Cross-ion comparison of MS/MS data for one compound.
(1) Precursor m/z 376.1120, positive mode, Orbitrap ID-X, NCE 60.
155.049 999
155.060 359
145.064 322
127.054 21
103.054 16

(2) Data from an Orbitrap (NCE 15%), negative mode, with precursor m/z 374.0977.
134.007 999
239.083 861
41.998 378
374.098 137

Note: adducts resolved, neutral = 375.1047 from 376.1120 as [M+H]+; 375.1050 from 374.0977 as [M-H]-.
Write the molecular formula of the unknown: C21H17N3O2S
Annotated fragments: from the [M-H]- precursor, 239.083 C14H11N2O2-; 134.007 C7H4NS-; 41.998 CNO-
What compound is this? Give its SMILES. O=C(NCCNC(=O)c1cccc2ccccc12)c1nc2ccccc2s1
